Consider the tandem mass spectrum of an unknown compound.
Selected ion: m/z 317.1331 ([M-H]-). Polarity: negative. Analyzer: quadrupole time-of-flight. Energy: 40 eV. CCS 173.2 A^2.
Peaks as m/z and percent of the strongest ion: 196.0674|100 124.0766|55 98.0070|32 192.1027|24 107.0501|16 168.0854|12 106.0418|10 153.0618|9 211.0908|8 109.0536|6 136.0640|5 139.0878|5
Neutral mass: 318.1402
Which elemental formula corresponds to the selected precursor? C17H21N2O2S-
Main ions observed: 196.0674 C9H12N2OS-; 192.1027 C11H14NO2-; 124.0766 C7H10NO-; 107.0501 C7H7O-; 98.0070 C4H4NS-
Assign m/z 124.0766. C7H10NO-
Which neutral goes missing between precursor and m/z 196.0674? C8H9O
Molecular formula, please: C17H22N2O2S
Equivalents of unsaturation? 8
Moieties: amide; phenol; benzene ring; thiazole
Please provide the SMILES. Cc1cnc(C(C)NC(=O)C(C)(C)Cc2ccc(O)cc2)s1
